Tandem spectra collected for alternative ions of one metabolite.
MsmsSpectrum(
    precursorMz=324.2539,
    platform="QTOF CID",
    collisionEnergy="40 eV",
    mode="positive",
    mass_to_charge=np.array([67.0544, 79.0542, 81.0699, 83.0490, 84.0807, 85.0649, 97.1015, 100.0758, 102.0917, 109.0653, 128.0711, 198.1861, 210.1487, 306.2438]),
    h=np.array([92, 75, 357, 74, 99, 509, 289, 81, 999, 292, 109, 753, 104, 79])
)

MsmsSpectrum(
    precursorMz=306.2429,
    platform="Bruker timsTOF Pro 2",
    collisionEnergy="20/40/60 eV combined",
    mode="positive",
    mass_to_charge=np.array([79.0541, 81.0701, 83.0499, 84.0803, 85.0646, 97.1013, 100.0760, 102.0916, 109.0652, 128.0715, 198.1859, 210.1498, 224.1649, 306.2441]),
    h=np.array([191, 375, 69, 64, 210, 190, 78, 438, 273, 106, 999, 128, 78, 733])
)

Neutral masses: 323.2466 from 324.2539 as [M+H]+; 323.2462 from 306.2429 as [M+H-H2O]+.
Formula	C19H33NO3
Fragments	from the [M+H-H2O]+ precursor, 198.1859 C12H24NO+, 109.0652 C7H9O+, 102.0916 C5H12NO+, 85.0646 C5H9O+, 81.0701 C6H9+
Name	2-(1-hydroxycyclopentyl)-N-(4-methylcyclohexyl)-N-[(oxolan-2-yl)methyl]acetamide
Smiles	CC1CCC(N(CC2CCCO2)C(=O)CC2(O)CCCC2)CC1
